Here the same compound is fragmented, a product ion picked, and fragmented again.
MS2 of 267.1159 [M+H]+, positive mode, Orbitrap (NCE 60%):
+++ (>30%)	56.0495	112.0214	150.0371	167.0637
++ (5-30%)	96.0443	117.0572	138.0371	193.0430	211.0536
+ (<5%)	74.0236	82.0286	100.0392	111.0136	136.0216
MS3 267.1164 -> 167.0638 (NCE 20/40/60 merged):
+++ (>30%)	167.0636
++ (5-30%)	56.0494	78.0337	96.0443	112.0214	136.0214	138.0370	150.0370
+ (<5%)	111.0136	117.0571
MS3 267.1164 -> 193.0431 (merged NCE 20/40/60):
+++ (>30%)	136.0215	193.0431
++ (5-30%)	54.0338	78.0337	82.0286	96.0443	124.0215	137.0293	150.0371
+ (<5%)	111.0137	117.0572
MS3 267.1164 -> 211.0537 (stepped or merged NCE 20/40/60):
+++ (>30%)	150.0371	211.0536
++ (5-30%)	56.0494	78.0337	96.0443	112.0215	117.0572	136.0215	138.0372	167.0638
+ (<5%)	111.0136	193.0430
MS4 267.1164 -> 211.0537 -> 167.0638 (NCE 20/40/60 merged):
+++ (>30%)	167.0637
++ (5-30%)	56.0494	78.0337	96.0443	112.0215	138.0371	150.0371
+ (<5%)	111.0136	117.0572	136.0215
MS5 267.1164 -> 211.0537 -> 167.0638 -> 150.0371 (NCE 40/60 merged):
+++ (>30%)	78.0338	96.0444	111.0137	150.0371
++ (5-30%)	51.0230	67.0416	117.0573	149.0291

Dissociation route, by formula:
C13H19N2O2S+ -(C5H8O2)-> C8H11N2S+
C13H19N2O2S+ -(C4H10O)-> C9H9N2OS+
C13H19N2O2S+ -(C4H8)-> C9H11N2O2S+ -(CO2)-> C8H11N2S+ -(H3N)-> C8H8NS+
Neutral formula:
C13H18N2O2S
What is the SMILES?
CC(C)(C)OC(=O)N1CC(Sc2ccccn2)C1
Record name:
TERT-BUTYL 3-(PYRIDIN-2-YLTHIO)AZETIDINE-1-CARBOXYLATE
